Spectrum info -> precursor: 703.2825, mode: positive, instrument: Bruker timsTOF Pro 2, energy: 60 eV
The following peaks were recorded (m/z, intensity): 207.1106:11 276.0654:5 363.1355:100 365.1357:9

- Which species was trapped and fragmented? [2M+Na]+
- Monoisotopic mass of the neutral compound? 340.1457
- Elemental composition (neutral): C16H24N2O4S
- What's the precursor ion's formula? C32H48N4NaO8S2+
- Label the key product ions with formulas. 207.1106 C9H16N2NaO2+
- Write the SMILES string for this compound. CCCNC(=O)C(C)NC(=O)CCS(=O)(=O)c1ccc(C)cc1
- Compound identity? 2-[3-(4-methylbenzenesulfonyl)propanamido]-N-propylpropanamide
